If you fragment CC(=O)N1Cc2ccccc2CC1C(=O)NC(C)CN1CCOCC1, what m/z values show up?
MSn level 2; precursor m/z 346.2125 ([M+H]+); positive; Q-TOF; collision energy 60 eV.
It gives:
132.0811  1.00,
130.0653  0.35,
128.1071  0.03,
117.0573  0.05,
115.0545  0.05,
105.0699  0.03,
86.0597  0.04
CCS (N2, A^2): 179.8
